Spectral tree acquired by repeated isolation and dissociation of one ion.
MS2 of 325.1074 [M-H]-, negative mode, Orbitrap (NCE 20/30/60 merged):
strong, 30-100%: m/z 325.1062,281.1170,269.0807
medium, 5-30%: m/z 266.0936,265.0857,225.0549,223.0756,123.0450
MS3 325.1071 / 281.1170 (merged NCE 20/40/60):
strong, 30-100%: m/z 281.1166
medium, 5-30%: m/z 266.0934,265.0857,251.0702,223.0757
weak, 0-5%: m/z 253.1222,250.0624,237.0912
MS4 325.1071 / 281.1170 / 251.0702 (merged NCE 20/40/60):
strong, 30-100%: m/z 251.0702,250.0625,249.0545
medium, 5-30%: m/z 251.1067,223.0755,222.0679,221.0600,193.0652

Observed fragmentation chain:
C19H17O5-, minus CO2 gives C18H17O3-, minus C2H6 gives C16H11O3-
{"formula": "C19H18O5", "class": "Phenylpropanoids and polyketides / Depsides and depsidones", "name": "Unguinol", "smiles": "CC=C(C)c1cc(O)c(C)c2c1Oc1cc(O)cc(C)c1C(=O)O2", "main_family": "Trichocomaceae"}
